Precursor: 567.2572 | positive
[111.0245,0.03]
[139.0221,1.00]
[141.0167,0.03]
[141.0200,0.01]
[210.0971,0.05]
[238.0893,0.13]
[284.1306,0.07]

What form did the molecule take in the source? [2M+H]+. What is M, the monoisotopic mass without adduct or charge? 283.1242. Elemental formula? C14H21NO3S. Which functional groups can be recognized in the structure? ester, amide, thiophene. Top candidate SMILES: C(C)(C)(C(=O)OCC)N(C)C(=O)c1cc(C)sc1C. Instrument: Bruker timsTOF Pro 2. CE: 40 eV.
